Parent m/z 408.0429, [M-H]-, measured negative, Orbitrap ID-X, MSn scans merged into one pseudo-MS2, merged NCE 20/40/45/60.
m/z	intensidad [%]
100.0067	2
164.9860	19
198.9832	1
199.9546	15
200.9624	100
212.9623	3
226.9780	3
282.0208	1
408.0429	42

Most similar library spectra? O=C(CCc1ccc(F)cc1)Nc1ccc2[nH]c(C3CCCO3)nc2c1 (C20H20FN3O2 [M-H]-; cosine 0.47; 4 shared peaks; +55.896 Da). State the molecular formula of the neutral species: C19H18Cl3N3O. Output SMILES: O=c1[nH]c2cc(Cl)c(Cl)cc2n1C1CCN(Cc2ccc(Cl)cc2)CC1.
